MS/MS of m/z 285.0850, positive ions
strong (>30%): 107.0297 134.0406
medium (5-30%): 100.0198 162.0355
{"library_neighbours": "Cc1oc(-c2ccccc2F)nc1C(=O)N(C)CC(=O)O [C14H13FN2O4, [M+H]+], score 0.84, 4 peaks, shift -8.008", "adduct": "[M+H]+", "neutral_mass": "284.0773", "formula": "C13H11F3N2O2", "smiles": "O=C(c1cc2cc(F)ccc2[nH]1)N1CC(O)(C(F)F)C1", "instrument": "Bruker timsTOF Pro 2", "collision_energy": "60 eV", "ccs": "161.7"}
